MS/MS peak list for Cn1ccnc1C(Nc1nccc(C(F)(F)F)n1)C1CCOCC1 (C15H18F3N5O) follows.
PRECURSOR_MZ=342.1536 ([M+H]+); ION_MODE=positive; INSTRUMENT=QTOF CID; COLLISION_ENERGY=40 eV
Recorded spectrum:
- major [30-100%]: 149.1081
- moderate [5-30%]: 179.1188	161.1081	96.0684	95.0606	147.0923	151.1227	134.0840
- minor [0-5%]: 133.0766	83.0606	159.0922	146.0845
Collision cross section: 170.6
